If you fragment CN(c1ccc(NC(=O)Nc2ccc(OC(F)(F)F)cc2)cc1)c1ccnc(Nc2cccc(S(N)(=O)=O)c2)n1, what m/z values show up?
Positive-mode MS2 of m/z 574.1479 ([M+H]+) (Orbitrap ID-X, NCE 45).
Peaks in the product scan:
Strong (above 30% of base peak):
290.1406 316.1195 397.1081
Medium (5-30%):
170.0712 273.1138 371.1288 493.1588
Weak (below 5%):
83.0602 158.0712 172.0869 182.0711 183.0558 183.0789 287.0935 299.0932 314.1047 332.1143
